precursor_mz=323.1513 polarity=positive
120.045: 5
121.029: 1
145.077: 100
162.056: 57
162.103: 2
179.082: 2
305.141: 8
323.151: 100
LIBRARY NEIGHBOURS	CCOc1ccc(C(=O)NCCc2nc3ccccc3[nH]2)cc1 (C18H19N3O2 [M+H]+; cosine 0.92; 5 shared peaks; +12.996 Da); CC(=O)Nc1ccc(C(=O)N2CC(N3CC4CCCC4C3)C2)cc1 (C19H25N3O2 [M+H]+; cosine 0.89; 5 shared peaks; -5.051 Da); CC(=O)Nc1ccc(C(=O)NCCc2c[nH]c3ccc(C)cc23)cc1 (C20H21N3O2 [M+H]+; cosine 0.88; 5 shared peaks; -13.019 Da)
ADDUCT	[M+H]+
CANDIDATE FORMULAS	C7H21ClF2N8O2 (-1.2 ppm), C10H22F4N4OS (-3.2 ppm), C18H18N4O2 (+3.3 ppm), C15H28ClO3P (-7.6 ppm); 37 CHNOPSFCl formulas within 10 ppm
FORMULA	C18H18N4O2
PRECURSOR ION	C18H19N4O2+
FRAGMENTS	305.141 C18H17N4O+; 162.056 C9H8NO2+; 145.077 C9H9N2+; 120.045 C7H6NO+
SMILES	CC(=O)Nc1ccc(C(=O)NCCc2nc3ccccc3[nH]2)cc1
NAME	N-[2-(1H-1,3-benzodiazol-2-yl)ethyl]-4-acetamidobenzamide
INSTRUMENT	Bruker timsTOF Pro 2
COLLISION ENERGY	20 eV
CCS	184.9
